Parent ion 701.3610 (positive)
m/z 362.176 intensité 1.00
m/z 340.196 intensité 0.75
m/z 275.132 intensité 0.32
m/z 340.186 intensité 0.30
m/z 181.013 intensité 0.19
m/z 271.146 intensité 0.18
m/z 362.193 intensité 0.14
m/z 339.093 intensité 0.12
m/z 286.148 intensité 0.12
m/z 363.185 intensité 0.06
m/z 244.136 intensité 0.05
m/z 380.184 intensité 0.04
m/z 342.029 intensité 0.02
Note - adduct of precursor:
[2M+Na]+
Monoisotopic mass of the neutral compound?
339.1868
Write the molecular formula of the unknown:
C18H29NO3S
Compound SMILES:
O=C(C(C1CCC1)C1CCC1)N1CCCC2(CCS(=O)(=O)C2)C1
Library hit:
7-(2,2-dicyclobutylacetyl)-2lambda6-thia-7-azaspiro[4.5]decane-2,2-dione
Instrument:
Bruker timsTOF Pro 2
Which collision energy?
60 eV
CCS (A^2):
244.9
